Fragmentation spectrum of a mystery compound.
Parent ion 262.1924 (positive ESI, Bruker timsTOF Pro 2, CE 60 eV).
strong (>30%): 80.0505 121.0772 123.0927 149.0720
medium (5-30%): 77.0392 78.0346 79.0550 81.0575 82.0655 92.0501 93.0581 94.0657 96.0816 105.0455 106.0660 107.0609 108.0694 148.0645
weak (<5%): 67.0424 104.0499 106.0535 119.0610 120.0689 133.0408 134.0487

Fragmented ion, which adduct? [M+H]+
What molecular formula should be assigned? C15H23N3O
functional_groups: urea; pyridine
Write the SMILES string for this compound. Cc1ccc(NC(=O)NC(C)(C)C2CCC2)c(C)n1
